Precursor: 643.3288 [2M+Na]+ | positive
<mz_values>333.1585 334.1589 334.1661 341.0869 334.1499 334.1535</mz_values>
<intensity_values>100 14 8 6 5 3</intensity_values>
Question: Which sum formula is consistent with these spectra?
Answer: C16H23FN2O3
Question: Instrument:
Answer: Bruker timsTOF Pro 2
Question: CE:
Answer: 60 eV
Question: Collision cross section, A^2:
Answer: 241.0
